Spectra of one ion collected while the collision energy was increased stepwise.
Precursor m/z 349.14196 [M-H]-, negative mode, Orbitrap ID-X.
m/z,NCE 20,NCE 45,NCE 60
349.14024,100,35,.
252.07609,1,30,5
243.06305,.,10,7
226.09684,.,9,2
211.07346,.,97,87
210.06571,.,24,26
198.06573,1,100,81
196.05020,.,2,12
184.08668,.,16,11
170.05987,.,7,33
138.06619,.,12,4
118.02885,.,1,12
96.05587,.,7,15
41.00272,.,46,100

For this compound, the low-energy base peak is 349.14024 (C18H17N6O2-) and the high-energy base peak is 41.00272 (C2HO-).
Formula	C18H18N6O2
Name	EiM08-38283
Smiles	Cc1nc2c3ccccc3[nH]n2c(=O)c1CCC(=O)Nc1cnn(C)c1
